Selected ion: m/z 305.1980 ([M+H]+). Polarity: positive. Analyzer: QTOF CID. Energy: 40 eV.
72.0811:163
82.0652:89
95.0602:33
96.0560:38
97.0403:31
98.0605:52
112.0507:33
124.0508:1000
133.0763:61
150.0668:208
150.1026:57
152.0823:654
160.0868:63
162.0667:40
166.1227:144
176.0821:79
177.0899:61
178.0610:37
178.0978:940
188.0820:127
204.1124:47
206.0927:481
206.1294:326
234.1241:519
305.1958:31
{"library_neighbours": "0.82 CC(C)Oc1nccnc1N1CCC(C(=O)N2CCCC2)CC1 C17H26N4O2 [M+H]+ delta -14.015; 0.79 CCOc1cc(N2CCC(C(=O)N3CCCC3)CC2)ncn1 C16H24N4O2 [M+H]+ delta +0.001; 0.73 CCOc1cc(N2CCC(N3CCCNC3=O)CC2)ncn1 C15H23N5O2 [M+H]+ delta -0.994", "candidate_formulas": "C13H25FN4O3 (-1.1 ppm), C16H24N4O2 (+2.6 ppm), C11H25ClN8 (+5.4 ppm); 12 CHNOPSFCl formulas within 10 ppm", "formula": "C16H24N4O2", "fragments": "178.0978 C9H12N3O+; 152.0823 C7H10N3O+; 124.0508 C5H6N3O+", "groups": "amide, piperidine, pyrrolidine", "smiles": "CCOc1cncc(N2CCC(C(=O)N3CCCC3)CC2)n1"}
